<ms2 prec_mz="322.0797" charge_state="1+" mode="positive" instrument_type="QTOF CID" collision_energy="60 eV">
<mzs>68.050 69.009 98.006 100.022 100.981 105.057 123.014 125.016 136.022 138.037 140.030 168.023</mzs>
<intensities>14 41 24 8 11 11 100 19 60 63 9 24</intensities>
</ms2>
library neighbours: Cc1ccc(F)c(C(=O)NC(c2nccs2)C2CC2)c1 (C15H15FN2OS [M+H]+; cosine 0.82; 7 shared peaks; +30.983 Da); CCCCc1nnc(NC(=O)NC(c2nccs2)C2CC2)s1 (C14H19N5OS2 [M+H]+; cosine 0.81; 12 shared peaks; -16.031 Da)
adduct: [M+H]+
formula: C13H15N5OS2
fragments: 138.037 C7H8NS+, 136.022 C7H6NS+, 123.014 C6H5NS+
rdbe: 9
smiles: O=C(Nc1nnc(C2CC2)s1)NC(c1nccs1)C1CC1
